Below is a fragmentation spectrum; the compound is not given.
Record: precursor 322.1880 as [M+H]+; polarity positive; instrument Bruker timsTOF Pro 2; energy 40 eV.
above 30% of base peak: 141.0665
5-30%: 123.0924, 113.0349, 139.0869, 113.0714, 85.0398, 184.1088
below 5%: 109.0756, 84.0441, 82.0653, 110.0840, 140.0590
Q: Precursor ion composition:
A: C15H24N5O3+
Q: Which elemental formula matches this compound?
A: C15H23N5O3
Q: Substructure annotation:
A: imide, tertiary amine, urea, morpholine, pyrazole
Q: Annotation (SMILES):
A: Cc1n[nH]c(C)c1C1COCCN1CCCN1C(=O)CNC1=O
Q: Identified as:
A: 3-{3-[3-(3,5-dimethyl-1H-pyrazol-4-yl)morpholin-4-yl]propyl}imidazolidine-2,4-dione
